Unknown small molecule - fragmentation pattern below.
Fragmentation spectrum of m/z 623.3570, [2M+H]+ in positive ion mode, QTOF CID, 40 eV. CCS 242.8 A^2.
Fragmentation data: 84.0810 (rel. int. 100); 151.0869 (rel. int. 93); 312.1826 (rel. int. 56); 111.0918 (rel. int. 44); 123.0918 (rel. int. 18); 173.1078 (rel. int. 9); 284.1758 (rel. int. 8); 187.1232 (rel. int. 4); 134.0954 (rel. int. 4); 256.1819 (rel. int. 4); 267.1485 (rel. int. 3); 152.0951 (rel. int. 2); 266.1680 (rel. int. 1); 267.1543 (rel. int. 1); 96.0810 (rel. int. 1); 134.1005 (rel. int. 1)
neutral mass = 311.1746
precursor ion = C34H43N10O2+
fragments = 312.1826 C17H22N5O+; 134.0954 C9H12N+; 84.0810 C5H10N+
formula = C17H21N5O
rdbe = 10
groups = amide; secondary amine; benzene ring; pyrrolidine
smiles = c12ccccc1CC(C)N2C(=O)c1cn(CC2CCCN2)nn1
